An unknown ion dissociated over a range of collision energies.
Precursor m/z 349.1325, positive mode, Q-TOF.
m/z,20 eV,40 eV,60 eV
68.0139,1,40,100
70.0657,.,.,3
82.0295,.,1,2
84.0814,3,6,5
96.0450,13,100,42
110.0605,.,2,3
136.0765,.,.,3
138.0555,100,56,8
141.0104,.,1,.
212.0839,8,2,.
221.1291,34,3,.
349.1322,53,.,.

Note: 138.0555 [C7H8NO2+] is the top peak at low CE, replaced by 68.0139 [C3H2NO+] once the energy is high.
Precursor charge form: [M+H]+
Neutral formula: C18H21ClN2O3
What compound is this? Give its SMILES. CCc1noc(C)c1C(=O)N1CCC(Oc2ccccc2Cl)CC1
